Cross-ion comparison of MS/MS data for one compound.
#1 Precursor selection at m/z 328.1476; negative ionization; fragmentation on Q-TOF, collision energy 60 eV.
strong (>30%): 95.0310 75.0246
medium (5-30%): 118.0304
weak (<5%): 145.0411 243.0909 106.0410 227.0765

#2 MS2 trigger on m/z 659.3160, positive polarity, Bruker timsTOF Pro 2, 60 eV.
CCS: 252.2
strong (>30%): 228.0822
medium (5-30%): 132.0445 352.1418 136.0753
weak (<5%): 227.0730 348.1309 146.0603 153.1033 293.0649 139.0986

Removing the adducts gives 329.1549 from 328.1476 as [M-H]-; 329.1544 from 659.3160 as [2M+H]+.
{"formula": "C18H20FN3O2", "fragments": "from the [2M+H]+ precursor, 228.0822 C14H11FNO+, 136.0753 C8H10NO+, 132.0445 C8H6NO+", "smiles": "CC(C)NC(=O)NCc1cccc(NC(=O)c2cccc(F)c2)c1"}
